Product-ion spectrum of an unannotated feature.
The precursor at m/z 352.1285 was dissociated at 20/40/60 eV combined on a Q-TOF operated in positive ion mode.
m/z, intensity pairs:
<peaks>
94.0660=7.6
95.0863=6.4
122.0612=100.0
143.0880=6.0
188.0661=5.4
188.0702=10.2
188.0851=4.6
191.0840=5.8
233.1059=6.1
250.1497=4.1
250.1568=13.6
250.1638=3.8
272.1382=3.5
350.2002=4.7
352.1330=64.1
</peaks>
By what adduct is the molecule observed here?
[M+Na]+
Anyone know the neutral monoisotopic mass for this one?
329.1409
Fragment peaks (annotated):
272.1382 C13H19N3NaO2+, 250.1568 C13H20N3O2+, 191.0840 C7H15N2O2S+, 122.0612 C7H8NO+, 94.0660 C6H8N+
Looking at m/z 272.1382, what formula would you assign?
C13H19N3NaO2+
Single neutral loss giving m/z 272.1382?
CH4O2S
Molecular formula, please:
C14H23N3O4S
Rings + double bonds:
5
Structure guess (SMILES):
CCN(C(=O)NCc1ccc(OC)nc1)C(C)CS(C)(=O)=O
